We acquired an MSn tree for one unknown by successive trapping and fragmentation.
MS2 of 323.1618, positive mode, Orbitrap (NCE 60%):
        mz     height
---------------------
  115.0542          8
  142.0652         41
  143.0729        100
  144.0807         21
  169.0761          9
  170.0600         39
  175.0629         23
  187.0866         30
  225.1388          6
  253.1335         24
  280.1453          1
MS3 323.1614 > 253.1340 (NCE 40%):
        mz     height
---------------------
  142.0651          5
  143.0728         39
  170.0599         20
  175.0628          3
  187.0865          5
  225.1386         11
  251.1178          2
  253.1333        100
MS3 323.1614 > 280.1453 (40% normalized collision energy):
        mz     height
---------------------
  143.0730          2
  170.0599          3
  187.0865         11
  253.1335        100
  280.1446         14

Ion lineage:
C17H19N6O+ -(CH2N4)-> C16H17N2O+
Which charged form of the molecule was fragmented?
[M+H]+
Formula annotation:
C17H18N6O
In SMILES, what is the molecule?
Cc1ccnc2ccc(C(=O)NC3(c4nn[nH]n4)CCCC3)cc12
